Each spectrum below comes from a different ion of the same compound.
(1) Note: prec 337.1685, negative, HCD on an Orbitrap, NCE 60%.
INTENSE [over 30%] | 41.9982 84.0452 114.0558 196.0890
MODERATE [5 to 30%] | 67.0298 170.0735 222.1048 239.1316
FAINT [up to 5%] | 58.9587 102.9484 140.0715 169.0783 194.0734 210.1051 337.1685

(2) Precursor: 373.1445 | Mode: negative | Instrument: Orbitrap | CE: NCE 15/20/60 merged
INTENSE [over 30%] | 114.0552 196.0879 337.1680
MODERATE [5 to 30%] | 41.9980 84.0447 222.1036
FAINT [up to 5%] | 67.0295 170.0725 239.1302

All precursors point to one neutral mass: 338.1758 from 337.1685 as [M-H]-; 338.1751 from 373.1445 as [M+Cl]-.
{"formula": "C16H23FN4O3", "fragments": "from the [M+Cl]- precursor, 337.1680 C16H22FN4O3-, 41.9980 CNO-", "name": "5-fluoro-2-[4-(oxolane-3-carbonyl)piperazin-1-yl]-6-(propan-2-yl)-3,4-dihydropyrimidin-4-one", "smiles": "CC(C)c1nc(N2CCN(C(=O)C3CCOC3)CC2)[nH]c(=O)c1F"}
